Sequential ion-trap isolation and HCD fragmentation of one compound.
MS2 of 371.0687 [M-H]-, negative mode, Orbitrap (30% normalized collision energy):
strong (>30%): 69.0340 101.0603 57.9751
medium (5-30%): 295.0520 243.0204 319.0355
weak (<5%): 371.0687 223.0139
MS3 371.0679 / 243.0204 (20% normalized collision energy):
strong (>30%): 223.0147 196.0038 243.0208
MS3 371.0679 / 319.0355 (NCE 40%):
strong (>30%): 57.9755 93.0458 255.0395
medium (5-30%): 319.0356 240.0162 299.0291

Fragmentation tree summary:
C16H14F3N2O3S-, minus CH5FO gives C15H9F2N2O2S-
Formula: C16H15F3N2O3S
Smiles: CCC(C(=O)Nc1nc(-c2c(F)cc(F)cc2F)c(C)s1)C(=O)OC
